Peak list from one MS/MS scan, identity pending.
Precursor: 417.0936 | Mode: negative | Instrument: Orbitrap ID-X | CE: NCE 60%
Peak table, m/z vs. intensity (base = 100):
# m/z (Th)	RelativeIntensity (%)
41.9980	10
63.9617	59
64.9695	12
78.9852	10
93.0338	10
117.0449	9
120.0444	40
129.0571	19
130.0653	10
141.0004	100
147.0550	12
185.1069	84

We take [M-H]-, so the intact neutral weighs 417.0936 + 1.0073 = 418.1009 Da.
We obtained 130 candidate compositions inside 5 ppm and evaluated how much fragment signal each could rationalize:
C17H20F2N2O6S -0.3 ppm, 100%
C14H23N6O3PS2 -0.5 ppm, 100%
C13H19FN8O3S2 +0.8 ppm, 100%
C15H23ClN6O2S2 -0.9 ppm, 100%
C20H22N2O4S2 -2.9 ppm, 100%
Coverage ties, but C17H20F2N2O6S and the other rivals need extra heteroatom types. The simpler C20H22N2O4S2 is right (-2.9 ppm; RDBE 11).
Going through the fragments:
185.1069 C12H13N2-, loss of C8H8O4S2
141.0004 C6H5O2S-, loss of C14H16N2O2S
130.0653 C9H8N-, loss of C11H13NO4S2
64.9695 HO2S-, loss of C20H20N2O2S
63.9617 O2S-, loss of C20H21N2O2S
Parts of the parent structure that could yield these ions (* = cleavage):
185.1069 *CC(*)NCCc1c[nH]c2ccccc12
141.0004 *S(=O)(=O)c1ccccc1
130.0653 *Cc1c[nH]c2ccccc12
Structure: O=S1(=O)CC(NCCc2c[nH]c3ccccc23)C(S(=O)(=O)c2ccccc2)C1 (C20H22N2O4S2).
Stereochemistry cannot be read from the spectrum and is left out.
